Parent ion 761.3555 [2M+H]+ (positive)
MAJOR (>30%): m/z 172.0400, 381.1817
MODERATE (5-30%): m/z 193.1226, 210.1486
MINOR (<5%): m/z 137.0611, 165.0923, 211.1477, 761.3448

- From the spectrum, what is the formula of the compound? C22H24N2O4
- Rings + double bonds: 12
- Does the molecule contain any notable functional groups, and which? amide, benzene ring, pyridine
- Name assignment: N-[2-(3,4-diethoxyphenyl)ethyl]-1-oxo-1,2-dihydroisoquinoline-4-carboxamide
- Please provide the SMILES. CCOc1ccc(CCNC(=O)c2c[nH]c(=O)c3ccccc23)cc1OCC
- MS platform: Bruker timsTOF Pro 2
- Collision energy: 20/40/60 eV combined
- Collision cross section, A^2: 257.3
